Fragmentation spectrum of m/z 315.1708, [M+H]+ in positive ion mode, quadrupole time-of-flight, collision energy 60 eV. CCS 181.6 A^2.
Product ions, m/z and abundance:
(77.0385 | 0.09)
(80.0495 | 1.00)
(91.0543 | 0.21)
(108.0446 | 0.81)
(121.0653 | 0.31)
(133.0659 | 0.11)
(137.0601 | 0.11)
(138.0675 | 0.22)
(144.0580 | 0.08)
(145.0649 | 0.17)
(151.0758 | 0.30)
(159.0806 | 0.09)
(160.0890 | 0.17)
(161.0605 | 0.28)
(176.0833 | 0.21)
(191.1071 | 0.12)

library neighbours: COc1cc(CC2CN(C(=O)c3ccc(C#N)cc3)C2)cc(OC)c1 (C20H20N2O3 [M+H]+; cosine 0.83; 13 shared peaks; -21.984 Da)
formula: C18H22N2O3
fragments: 176.0833 C11H12O2+; 161.0605 C10H9O2+; 151.0758 C9H11O2+; 138.0675 C8H10O2+; 121.0653 C8H9O+; 108.0446 C6H6NO+; 91.0543 C7H7+; 80.0495 C5H6N+
groups: methoxy; tertiary amine; benzene ring; pyridine; pyrrolidine
smiles: COc1cc(OC)cc(C2CCN(Cc3ncccc3O)C2)c1
